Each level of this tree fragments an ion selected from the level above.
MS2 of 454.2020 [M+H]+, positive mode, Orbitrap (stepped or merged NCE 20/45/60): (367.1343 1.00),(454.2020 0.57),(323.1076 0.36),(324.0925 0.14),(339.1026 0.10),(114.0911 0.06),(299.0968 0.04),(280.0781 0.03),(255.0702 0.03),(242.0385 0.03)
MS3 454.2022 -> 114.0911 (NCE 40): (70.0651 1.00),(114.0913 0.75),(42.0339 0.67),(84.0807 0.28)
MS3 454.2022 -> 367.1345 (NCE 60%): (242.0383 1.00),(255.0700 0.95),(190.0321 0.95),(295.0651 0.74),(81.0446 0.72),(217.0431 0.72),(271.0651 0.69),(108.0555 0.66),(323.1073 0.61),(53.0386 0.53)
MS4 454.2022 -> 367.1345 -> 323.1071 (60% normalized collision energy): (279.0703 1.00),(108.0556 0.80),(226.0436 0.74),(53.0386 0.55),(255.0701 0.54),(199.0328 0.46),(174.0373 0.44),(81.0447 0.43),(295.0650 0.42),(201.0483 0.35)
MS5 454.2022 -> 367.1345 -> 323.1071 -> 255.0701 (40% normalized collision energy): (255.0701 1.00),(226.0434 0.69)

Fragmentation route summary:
C22H28N7O2S+ -(C16H16N6OS)-> C6H12NO+
C22H28N7O2S+ -(C4H9NO)-> C18H19N6OS+ -(C2H4O)-> C16H15N6S+ -(C3H4N2)-> C13H11N4S+
{"formula": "C22H27N7O2S", "smiles": "N1(CCN2CCOCC2)C(=O)c2cc(-c3ccnc(Nc4ccnn4C)n3)sc2C1(C)C"}
